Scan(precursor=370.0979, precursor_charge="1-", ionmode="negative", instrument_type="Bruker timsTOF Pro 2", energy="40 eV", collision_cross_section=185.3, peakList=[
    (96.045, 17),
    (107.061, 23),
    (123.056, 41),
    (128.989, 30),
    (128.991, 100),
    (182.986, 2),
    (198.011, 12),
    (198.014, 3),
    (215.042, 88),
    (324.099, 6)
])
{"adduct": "[M+HCOO]-", "neutral_mass": "325.0993", "formula": "C15H17ClFN3O2", "fragments": "198.014 C9H6ClFNO-; 128.991 C6H3ClF-; 123.056 C6H7N2O-; 107.061 C6H7N2-; 96.045 C5H6NO-", "smiles": "c1cc(C(C)NC(=O)NCc2c(C)noc2C)cc(Cl)c1F"}
